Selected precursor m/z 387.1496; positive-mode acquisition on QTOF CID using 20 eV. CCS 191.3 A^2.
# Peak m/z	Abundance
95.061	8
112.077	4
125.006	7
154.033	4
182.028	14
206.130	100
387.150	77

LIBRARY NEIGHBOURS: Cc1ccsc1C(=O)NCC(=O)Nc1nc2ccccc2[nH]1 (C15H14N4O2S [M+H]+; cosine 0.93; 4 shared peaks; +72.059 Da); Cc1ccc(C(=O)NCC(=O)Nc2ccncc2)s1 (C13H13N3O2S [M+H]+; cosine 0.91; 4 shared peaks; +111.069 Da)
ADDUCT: [M+H]+
FORMULA: C19H22N4O3S
PRECURSOR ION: C19H23N4O3S+
GROUPS: amide, pyridine, piperidine, thiophene
SMILES: Cc1ccc(C(=O)NCC(=O)N2CCC(C(=O)Nc3ccncc3)CC2)s1
